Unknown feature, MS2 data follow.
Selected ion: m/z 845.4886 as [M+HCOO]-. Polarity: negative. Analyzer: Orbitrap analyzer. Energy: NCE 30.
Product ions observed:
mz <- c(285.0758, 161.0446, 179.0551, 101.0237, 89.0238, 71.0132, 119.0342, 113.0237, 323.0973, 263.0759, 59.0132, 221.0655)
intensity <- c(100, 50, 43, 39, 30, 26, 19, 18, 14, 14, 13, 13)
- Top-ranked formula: C42H72O14
- SMILES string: CC(CCC(OC1OC(COC2OC(CO)C(O)C(O)C2O)C(O)C(O)C1O)C(C)(C)O)C1CCC2(C)C3CC=C4C(CCC(O)C4(C)C)C3(C)C(O)CC12C
- Exam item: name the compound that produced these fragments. Mogroside IIA1
